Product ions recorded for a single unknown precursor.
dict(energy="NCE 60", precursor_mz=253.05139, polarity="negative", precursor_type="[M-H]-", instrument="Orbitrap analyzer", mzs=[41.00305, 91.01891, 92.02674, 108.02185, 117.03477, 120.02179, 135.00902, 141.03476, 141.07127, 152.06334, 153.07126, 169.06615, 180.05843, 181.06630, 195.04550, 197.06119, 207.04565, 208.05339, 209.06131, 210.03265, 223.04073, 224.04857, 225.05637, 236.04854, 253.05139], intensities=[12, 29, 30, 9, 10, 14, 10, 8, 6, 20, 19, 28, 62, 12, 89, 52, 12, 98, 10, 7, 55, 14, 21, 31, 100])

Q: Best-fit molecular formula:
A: C15H10O4
Q: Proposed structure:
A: c1cc(O)cc2oc(-c3ccccc3)c(O)c(=O)c12
Q: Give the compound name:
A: 3,7-dihydroxyflavone
